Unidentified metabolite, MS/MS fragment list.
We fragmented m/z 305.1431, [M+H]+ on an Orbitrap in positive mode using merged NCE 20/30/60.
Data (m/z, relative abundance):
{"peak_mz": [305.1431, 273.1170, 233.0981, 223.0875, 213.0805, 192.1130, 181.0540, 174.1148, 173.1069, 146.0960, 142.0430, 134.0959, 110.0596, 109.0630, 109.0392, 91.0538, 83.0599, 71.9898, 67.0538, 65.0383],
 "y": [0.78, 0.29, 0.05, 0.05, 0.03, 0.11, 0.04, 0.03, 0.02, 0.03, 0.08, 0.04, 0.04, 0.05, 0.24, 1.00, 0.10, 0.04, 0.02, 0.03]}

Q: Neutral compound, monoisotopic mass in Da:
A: 304.1358
Q: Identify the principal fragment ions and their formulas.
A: 273.1170 C14H17N4S+, 213.0805 C8H13N4OS+, 181.0540 C7H9N4S+, 142.0430 C5H8N3S+, 134.0959 C9H12N+, 91.0538 C7H7+, 83.0599 C4H7N2+
Q: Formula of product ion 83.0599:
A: C4H7N2+
Q: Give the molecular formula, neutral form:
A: C15H20N4OS
Q: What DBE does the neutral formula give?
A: 8
Q: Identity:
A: 1-benzyl-4-[3-(methoxymethyl)-1,2,4-thiadiazol-5-yl]piperazine
Q: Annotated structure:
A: COCc1nsc(N2CCN(Cc3ccccc3)CC2)n1
